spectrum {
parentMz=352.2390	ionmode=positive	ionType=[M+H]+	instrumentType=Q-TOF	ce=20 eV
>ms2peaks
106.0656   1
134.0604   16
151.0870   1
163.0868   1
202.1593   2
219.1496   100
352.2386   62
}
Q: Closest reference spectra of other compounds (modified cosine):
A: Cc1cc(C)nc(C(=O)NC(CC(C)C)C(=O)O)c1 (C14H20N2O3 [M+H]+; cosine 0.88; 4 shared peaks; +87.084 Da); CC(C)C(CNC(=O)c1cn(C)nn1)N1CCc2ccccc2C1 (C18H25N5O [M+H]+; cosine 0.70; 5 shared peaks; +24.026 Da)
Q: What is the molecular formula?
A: C22H29N3O
Q: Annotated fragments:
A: 219.1496 C13H19N2O+; 134.0604 C8H8NO+
Q: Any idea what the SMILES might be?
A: CC(C)C(CNC(=O)c1cc[nH]c1C1CC1)N1CCc2ccccc2C1
